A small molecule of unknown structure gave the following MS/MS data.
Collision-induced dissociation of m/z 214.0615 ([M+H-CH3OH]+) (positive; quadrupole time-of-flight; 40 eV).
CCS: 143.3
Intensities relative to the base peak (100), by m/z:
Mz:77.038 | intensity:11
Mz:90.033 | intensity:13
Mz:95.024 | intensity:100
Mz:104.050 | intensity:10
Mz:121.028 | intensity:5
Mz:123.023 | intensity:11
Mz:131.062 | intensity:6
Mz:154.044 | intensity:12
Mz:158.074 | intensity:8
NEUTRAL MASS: 245.0800
PRECURSOR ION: C11H8N3O2+
FRAGMENTS: 95.024 C4H3N2O+, 90.033 C6H4N+, 77.038 C6H5+
DIAGNOSTIC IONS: 77.038 = phenyl
FORMULA: C12H11N3O3
RDBE: 9
GROUPS: ester; amide; methoxy; benzene ring; pyrazole
SMILES: COC(=O)c1cccc(NC(=O)c2cc[nH]n2)c1
